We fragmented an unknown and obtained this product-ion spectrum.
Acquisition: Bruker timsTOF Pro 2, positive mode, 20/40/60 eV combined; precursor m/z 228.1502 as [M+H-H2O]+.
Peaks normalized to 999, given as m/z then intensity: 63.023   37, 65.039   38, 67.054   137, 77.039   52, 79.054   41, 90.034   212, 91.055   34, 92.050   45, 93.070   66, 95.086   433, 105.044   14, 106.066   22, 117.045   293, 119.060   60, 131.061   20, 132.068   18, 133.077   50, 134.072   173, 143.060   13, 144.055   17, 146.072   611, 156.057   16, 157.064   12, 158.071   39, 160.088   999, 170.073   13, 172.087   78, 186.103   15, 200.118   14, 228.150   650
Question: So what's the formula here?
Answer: C14H19N3O
Question: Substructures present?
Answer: alcohol; aniline nitrogen; nitrile; pyridine
Question: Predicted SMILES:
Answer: c1(N2CCCC(C)(O)CC2)ccc(C)c(C#N)n1
